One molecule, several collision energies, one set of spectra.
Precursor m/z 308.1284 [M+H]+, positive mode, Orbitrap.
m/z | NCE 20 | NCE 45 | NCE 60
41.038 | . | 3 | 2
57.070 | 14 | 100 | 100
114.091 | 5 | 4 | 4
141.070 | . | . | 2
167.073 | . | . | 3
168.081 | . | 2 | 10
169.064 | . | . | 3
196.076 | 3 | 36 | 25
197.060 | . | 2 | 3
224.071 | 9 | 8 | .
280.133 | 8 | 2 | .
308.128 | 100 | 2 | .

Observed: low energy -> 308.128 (C19H18NO3+) base peak; high energy -> 57.070 (C4H9+) base peak.
FRAGMENTS: 196.076 C13H10NO+, 57.070 C4H9+
FORMULA: C19H17NO3
CLASS: Phenanthraquinones
SMILES: CC(C)(C)C(=O)Nc1ccc2c(c1)C(=O)C(=O)c1ccccc1-2
